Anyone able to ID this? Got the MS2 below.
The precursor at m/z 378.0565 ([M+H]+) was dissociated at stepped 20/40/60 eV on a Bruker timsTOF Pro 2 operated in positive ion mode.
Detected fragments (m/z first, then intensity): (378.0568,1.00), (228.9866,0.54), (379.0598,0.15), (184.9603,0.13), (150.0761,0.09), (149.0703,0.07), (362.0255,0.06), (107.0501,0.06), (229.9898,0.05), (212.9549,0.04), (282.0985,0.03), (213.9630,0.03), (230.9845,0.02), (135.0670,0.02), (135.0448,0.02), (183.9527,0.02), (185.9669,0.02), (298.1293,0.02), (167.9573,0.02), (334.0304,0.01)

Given [M+H]+, one obtains M = 378.0565 - 1.0073 = 377.0492 Da.
The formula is C15H16BrN5O2 (+1.3 ppm, RDBE 10).
Interpreting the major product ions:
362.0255 C14H13BrN5O2+, loss of CH4
228.9866 C9H10BrO2+, loss of C6H7N5
212.9549 C8H6BrO2+, loss of C7H11N5
184.9603 C7H6BrO+, loss of C8H11N5O
150.0761 C6H8N5+, loss of C9H9BrO2
107.0501 C7H7O+, loss of C8H10BrN5O; hydroxybenzyl
Annotation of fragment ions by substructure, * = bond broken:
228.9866 *Cc1cc(OC)c(OC)cc1Br
212.9549 *c1cc(OC)c(OC)cc1Br
150.0761 *Nc1ccc2nc(C)nn2n1
ID: COc1cc(Br)c(CNc2ccc3nc(C)nn3n2)cc1OC  FORMULA: C15H16BrN5O2
